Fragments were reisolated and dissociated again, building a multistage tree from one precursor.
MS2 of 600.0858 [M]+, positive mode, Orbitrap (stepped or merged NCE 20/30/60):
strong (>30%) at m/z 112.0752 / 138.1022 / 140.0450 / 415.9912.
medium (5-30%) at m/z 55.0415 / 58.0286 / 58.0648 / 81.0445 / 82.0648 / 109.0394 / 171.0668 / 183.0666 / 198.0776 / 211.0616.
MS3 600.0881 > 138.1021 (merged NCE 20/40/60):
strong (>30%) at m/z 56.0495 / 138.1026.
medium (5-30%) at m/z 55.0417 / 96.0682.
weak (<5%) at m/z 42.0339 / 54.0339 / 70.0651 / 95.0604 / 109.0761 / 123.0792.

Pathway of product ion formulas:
C24H24BrClN9O3+ -(C17H12BrClN6O3)-> C7H12N3+
Question: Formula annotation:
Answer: C24H24BrClN9O3+
Question: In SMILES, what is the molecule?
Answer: Cn1cnc([N+](=O)[O-])c1C[N+](C)(C)CC=CC(=O)Nc1cc2c(Nc3ccc(Cl)c(Br)c3)ncnc2cn1
Question: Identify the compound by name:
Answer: Tarloxotinib
